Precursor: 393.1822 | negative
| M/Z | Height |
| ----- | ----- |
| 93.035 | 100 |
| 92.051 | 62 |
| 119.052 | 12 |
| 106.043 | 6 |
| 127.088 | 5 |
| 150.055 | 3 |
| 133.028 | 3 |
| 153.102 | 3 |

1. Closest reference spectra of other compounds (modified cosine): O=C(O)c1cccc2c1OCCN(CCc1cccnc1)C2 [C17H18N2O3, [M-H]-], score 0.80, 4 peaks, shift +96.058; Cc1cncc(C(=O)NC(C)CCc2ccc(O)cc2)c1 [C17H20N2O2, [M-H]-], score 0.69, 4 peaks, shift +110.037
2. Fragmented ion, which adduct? [M-H]-
3. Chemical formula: C23H26N2O4
4. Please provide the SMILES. O=C(NC1COc2ccccc2C1)C1CCN(C(=O)COc2ccccc2)CC1
5. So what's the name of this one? N-(3,4-dihydro-2H-1-benzopyran-3-yl)-1-(2-phenoxyacetyl)piperidine-4-carboxamide
6. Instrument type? Bruker timsTOF Pro 2
7. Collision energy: 60 eV
8. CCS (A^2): 204.9
